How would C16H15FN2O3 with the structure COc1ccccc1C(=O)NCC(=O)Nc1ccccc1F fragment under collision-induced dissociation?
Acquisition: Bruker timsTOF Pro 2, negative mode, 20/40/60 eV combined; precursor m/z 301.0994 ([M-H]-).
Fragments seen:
{"mz": 90.035, "int": 159} [C6H4N-]
{"mz": 110.040, "int": 882} [C6H5FN-]
{"mz": 117.033, "int": 21} [C8H5O-]
{"mz": 118.030, "int": 999} [C7H4NO-]
{"mz": 119.051, "int": 141} [C8H7O-]
{"mz": 175.025, "int": 217} [C9H5NO3-]
{"mz": 175.033, "int": 31}
{"mz": 190.051, "int": 607} [C10H8NO3-]
{"mz": 249.067, "int": 809} [C15H9N2O2-]
{"mz": 281.091, "int": 103} [C16H13N2O3-]
{"mz": 301.099, "int": 757} [C16H14FN2O3-]
